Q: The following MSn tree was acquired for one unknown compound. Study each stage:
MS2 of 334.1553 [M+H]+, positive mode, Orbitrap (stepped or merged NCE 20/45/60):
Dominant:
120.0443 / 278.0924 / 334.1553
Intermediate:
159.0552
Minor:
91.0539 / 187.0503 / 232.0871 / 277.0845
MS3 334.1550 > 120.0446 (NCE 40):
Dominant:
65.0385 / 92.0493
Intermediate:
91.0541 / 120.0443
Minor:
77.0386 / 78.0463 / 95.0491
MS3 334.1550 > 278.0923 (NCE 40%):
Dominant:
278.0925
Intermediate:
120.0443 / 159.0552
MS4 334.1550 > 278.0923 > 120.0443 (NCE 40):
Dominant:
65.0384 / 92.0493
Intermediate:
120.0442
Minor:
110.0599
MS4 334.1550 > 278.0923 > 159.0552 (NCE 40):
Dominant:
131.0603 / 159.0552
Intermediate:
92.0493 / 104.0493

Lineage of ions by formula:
C20H20N3O2+ -(C4H8)-> C16H12N3O2+
{"formula": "C20H19N3O2", "smiles": "CCCCn1c(=O)c(-c2nc3ccccc3[nH]2)c(O)c2ccccc21"}
